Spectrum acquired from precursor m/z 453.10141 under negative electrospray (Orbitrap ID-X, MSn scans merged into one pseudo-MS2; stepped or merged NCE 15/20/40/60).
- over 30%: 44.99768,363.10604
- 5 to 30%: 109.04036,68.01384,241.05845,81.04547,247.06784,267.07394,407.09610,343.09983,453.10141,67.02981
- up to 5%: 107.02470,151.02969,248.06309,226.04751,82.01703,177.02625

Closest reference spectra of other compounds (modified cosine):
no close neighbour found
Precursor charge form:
[M+HCOO]-
What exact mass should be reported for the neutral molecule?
408.1045
Suggest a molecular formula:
C18H15F3N4O4
Name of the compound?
Contezolid
SMILES:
O=C1C=CN(c2c(F)cc(N3CC(CNc4ccon4)OC3=O)c(F)c2F)CC1
